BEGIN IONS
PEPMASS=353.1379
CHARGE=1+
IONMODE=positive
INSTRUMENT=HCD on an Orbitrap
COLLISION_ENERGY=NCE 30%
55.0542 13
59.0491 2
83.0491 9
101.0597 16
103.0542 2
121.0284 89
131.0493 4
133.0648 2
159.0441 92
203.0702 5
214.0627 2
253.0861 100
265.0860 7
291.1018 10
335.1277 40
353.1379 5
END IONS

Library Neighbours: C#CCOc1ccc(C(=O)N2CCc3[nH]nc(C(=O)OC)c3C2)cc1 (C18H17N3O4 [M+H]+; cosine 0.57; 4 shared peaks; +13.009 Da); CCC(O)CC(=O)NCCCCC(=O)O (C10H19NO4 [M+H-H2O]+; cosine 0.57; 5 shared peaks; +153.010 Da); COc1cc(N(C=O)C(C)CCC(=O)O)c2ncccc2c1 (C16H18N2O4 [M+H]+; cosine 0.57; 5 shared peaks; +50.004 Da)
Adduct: [M+H]+
Candidate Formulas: C21H20O5 (-1.3 ppm), C22H21FOS (+2.6 ppm), C12H19F3N6OS (+3.7 ppm); 43 CHNOPSFCl formulas within 5 ppm
Formula: C21H20O5
Fragments: 335.1277 C21H19O4+; 291.1018 C19H15O3+; 253.0861 C16H13O3+; 159.0441 C10H7O2+; 121.0284 C7H5O2+; 101.0597 C5H9O2+; 83.0491 C5H7O+; 55.0542 C4H7+
Rdbe: 12
Smiles: c1cc(OCC#C)ccc1C(=O)c1ccc(OCCCCC(=O)O)cc1
